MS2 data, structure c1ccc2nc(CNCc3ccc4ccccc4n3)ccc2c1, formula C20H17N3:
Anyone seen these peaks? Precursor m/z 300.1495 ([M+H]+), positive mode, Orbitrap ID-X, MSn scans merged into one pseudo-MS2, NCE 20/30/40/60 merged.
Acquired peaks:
+++ 30-100%: 130.0651 [C9H8N+] 157.0760 [C10H9N2+]. ++ 5-30%: 77.0385 [C6H5+] 95.0491 103.0542 128.0494 [C9H6N+] 144.0807 [C10H10N+] 300.1498 [C20H18N3+].
